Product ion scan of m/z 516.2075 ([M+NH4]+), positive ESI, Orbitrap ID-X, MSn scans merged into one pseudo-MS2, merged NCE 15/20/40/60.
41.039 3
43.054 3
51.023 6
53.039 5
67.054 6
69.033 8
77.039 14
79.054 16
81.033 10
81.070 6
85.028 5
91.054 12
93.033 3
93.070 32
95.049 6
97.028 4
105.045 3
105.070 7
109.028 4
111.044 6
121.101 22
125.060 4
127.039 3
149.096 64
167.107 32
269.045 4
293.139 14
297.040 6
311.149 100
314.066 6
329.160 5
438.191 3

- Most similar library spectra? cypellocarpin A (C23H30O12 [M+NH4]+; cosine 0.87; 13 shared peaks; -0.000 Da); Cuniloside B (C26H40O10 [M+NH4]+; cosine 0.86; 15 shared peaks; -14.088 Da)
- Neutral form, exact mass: 498.1737
- Which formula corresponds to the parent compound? C23H30O12
- Assign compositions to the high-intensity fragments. 311.149 C16H23O6+; 167.107 C10H15O2+; 149.096 C10H13O+; 121.101 C9H13+; 93.070 C7H9+
- Diagnostic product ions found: 77.039 = phenyl
- Compound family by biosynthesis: Shikimates and Phenylpropanoids / Phenolic acids (C6-C1) / Gallotannins
- What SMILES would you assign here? CC(C)(O)C1CC=C(C(=O)OCC2OC(Oc3c(O)cc(C(=O)O)cc3O)C(O)C(O)C2O)CC1
- Organism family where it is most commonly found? Myrtaceae
